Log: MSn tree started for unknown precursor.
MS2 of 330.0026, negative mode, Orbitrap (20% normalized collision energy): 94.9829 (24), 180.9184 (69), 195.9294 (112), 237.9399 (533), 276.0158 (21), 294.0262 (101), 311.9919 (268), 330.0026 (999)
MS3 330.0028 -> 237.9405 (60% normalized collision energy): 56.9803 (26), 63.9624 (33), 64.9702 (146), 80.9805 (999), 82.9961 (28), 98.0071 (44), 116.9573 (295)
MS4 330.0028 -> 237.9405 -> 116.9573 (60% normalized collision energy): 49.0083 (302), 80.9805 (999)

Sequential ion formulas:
C13H13ClNO3S2- -(C7H8)-> C6H5ClNO3S2- -(C2H3NO3S)-> C4H2ClS-
1. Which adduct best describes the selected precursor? [M-H]-
2. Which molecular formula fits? C13H14ClNO3S2
3. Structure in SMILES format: O=S(=O)(NCC(O)Cc1ccccc1)c1ccc(Cl)s1
